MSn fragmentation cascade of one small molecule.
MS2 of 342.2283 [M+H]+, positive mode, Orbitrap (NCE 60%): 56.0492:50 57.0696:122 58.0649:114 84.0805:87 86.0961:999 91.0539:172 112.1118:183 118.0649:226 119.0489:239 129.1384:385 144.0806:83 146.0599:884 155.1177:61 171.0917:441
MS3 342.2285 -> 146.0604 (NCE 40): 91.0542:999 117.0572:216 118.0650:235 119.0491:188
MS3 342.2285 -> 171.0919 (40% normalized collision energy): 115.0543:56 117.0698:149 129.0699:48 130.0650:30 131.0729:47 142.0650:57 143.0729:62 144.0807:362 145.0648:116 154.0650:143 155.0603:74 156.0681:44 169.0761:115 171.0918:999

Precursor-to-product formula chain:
C19H28N5O+ -(C10H20N4)-> C9H8NO+
C19H28N5O+ -(C8H17N3O)-> C11H11N2+
1. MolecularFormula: C19H27N5O
2. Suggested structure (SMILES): CC1(C)CN(C(=O)NCc2ccccc2Cn2cccn2)CCCN1
